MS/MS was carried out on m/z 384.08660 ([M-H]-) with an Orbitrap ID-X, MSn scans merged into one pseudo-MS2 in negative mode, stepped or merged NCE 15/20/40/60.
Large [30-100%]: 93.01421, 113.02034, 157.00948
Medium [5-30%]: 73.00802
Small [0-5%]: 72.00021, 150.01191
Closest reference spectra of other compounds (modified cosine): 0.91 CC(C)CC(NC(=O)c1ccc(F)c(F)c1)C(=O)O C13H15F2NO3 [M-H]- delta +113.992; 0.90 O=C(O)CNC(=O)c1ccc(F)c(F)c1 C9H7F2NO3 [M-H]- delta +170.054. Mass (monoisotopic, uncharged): 385.0937. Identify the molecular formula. C18H15F4NO4. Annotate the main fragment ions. 113.02034 C6H3F2-, 93.01421 C6H2F-, 73.00802 C6H-. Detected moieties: ester, amide, benzene ring, aryl fluoride. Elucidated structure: O=C(NCCOCCOC(=O)c1ccc(F)c(F)c1)c1ccc(F)c(F)c1.
